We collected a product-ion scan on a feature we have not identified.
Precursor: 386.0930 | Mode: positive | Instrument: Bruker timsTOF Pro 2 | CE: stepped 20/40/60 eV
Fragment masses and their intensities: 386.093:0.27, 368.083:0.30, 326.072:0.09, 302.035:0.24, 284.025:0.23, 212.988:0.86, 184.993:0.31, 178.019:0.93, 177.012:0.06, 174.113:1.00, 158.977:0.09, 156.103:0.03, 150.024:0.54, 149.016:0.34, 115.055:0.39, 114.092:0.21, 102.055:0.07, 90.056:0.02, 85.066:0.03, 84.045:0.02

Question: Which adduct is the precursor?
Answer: [M+H]+
Question: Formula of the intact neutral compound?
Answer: C18H21Cl2NO4
Question: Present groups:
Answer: carboxylic acid; amide; benzene ring; aryl chloride
Question: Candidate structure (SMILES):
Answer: O=C(O)CCN(C(=O)C1CC1c1cc(Cl)cc(Cl)c1)C1CCOCC1
